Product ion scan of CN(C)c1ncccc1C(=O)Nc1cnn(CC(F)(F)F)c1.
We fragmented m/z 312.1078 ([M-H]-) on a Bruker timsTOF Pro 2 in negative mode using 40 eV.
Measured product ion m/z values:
81.034:36 108.021:42 122.016:100 123.000:32 132.033:26 135.018:26 143.006:91 150.010:25 163.013:70 170.017:88 200.071:34 215.094:15
Collision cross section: 171.5
